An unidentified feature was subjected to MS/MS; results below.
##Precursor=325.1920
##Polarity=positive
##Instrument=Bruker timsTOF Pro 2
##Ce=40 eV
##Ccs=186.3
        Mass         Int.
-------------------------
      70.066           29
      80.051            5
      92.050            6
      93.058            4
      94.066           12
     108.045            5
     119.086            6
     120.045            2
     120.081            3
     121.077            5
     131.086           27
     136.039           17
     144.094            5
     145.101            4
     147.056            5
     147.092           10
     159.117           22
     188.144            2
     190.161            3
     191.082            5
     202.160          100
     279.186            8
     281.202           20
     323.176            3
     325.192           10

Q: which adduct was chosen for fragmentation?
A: [M+H]+
Q: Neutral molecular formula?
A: C20H24N2O2
Q: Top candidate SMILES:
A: Cc1cc(C)cc(C2CCN(Cc3ncccc3C(=O)O)CC2)c1
